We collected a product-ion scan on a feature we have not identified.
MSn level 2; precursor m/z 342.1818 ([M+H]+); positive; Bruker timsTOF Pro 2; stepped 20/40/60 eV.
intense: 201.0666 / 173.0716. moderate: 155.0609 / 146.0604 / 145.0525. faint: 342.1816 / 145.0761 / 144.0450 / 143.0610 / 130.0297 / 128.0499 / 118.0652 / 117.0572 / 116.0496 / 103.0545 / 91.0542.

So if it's [M+H]+, the molecule itself is 342.1818 - 1.0073 = 341.1745 Da.
Q: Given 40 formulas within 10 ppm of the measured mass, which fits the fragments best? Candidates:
C12H23N9OS -0.3 ppm, 96%
C19H23N3O3 +1.7 ppm, 99%
C9H21F2N9O3 +2.9 ppm, 81%
Formula C19H23N3O3 matches the most product ion signal (+1.7 ppm, 10 rings plus double bonds).
Major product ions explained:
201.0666 C11H9N2O2+, loss of C8H15NO
173.0716 C10H9N2O+, loss of C9H15NO2
155.0609 C10H7N2+, loss of C9H17NO3
144.0450 C9H6NO+, loss of C10H18N2O2
130.0297 C8H4NO+, loss of C11H20N2O2
Bond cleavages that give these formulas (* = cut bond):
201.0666 *C(=O)Cn1nc(C)c2ccccc2c1=O
173.0716 *Cn1nc(C)c2ccccc2c1=O
The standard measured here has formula C19H23N3O3 and structure Cc1nn(CC(=O)N(CC2CCOC2)C2CC2)c(=O)c2ccccc12.
